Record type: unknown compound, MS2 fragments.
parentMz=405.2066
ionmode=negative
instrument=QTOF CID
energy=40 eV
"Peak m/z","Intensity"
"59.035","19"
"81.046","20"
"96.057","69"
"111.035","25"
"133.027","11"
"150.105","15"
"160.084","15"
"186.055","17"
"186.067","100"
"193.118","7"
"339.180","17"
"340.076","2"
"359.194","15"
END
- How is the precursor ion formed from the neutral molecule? [M+HCOO]-
- What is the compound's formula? C18H25FN6O
- Give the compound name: 1-[1-(3-fluoropyridin-2-yl)pyrrolidin-3-yl]-3-{[1-(2-methylpropyl)-1H-imidazol-2-yl]methyl}urea
- Top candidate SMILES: CC(C)Cn1ccnc1CNC(=O)NC1CCN(c2ncccc2F)C1
